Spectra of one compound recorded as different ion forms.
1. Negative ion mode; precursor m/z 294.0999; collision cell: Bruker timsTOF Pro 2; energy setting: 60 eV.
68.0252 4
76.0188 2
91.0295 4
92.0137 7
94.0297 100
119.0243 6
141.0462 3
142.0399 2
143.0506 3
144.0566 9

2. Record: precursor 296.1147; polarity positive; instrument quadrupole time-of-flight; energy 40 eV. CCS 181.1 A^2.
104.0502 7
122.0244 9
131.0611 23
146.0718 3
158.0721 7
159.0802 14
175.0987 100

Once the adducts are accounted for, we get 295.1072 from 294.0999 as [M-H]-, 295.1074 from 296.1147 as [M+H]+.
formula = C15H13N5O2
fragments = from the [M-H]- precursor, 144.0566 C8H6N3-; 119.0243 C6H3N2O-; 94.0297 C5H4NO-; 92.0137 C5H2NO-; 68.0252 C2H2N3-
smiles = O=C(NCc1ccc(-n2cncn2)cc1)c1cccnc1O
